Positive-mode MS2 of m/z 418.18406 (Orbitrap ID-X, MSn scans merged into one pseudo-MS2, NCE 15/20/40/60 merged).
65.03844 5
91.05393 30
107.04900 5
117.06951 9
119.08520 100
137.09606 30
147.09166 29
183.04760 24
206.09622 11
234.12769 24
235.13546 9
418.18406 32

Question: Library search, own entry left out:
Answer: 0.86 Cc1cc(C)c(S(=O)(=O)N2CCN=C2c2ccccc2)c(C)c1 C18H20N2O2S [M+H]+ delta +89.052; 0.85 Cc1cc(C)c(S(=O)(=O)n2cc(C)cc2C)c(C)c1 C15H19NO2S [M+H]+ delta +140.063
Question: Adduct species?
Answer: [M+H-H2O]+
Question: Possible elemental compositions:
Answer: C26H29NO3S (+1.2 ppm), C16H36ClFN3O3PS (-3.2 ppm), C27H22FN5 (+3.3 ppm), C15H30Cl2F3N7 (-4.2 ppm); 73 CHNOPSFCl formulas within 5 ppm
Question: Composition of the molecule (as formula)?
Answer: C26H29NO3S
Question: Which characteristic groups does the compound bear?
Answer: alcohol; sulfonamide; benzene ring; pyrrolidine
Question: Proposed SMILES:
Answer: Cc1cc(C)c(S(=O)(=O)N2CCCC2C(O)(c2ccccc2)c2ccccc2)c(C)c1
